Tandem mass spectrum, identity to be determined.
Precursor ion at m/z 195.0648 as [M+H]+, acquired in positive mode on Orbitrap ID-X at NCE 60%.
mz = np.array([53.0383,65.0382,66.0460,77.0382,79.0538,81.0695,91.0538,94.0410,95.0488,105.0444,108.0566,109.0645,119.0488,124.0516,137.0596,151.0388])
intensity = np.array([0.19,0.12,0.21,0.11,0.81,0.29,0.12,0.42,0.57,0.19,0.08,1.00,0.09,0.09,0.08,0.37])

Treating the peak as [M+H]+ leaves a neutral of 195.0648 - 1.0073 = 194.0575 Da.
Candidates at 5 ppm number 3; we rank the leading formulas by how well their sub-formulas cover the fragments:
C10H10O4 -2.0 ppm, 96%
C8H12F2OS -0.9 ppm, 86%
C5H11ClN4O2 +2.4 ppm, 24%
Fragment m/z 124.0516 (C7H8O2+) is derivable from C10H10O4 only; C8H12F2OS lacks the atoms for it.
We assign C10H10O4, which fits the MS/MS peaks best (-2.0 ppm; RDBE = 6).
Breaking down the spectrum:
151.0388 C8H7O3+, loss of C2H4O
109.0645 C7H9O+, loss of C3H2O3
95.0488 C6H7O+, loss of C4H4O3
94.0410 C6H6O+, loss of C4H5O3
79.0538 C6H7+, loss of C4H4O4
The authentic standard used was 5,7-Dimethoxyphthalide, C10H10O4, SMILES COc1cc2c(c(OC)c1)C(=O)OC2.
Predicted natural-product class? Polyketides > Cyclic polyketides > Phthalide derivatives
Has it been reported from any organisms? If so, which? Helichrysum italicum
